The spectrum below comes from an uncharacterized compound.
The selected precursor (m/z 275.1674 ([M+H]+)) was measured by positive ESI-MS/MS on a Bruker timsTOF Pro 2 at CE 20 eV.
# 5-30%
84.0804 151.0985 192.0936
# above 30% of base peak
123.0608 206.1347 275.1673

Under [M+H]+, neutral M equals 275.1674 - 1.0073 = 274.1601 Da.
10 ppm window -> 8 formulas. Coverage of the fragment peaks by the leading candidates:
C14H26O3S -0.5 ppm, 36%
C12H20F2N4O -1.4 ppm, 88%
C15H19FN4 +2.7 ppm, 94%
C10H22N6OS +9.3 ppm, 9%
C12H23FN4S -9.6 ppm, 51%
C15H19FN4 was retained as the molecular formula: +2.7 ppm, RDBE 8, best fragment agreement.
Product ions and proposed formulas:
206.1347 C13H17FN+, loss of C2H3N3
151.0985 C7H11N4+, loss of C8H9F
123.0608 C8H8F+, loss of C7H12N4
84.0804 C5H10N+, loss of C10H10FN3; tetrahydropyridinium (piperidine type)
These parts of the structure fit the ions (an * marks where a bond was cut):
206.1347 *C1CCCCN1Cc1ccc(F)c(C)c1
151.0985 *N1CCCCC1c1nnc[nH]1
123.0608 *Cc1ccc(F)c(C)c1
84.0804 *C1CCCCN1*
Correct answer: c1(CN2CCCCC2c2nnc[nH]2)ccc(F)c(C)c1 with formula C15H19FN4
